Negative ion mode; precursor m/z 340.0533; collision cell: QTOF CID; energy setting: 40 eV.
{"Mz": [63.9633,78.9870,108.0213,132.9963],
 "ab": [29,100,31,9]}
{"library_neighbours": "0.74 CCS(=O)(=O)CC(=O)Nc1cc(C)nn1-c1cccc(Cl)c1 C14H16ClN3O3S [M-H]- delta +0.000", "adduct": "[M-H]-", "formula": "C14H16ClN3O3S", "fragments": "132.9963 C4H5O3S-; 78.9870 CH3O2S-; 63.9633 O2S-", "smiles": "c1cc(Cn2cc(NC(=O)CCS(C)(=O)=O)cn2)ccc1Cl"}
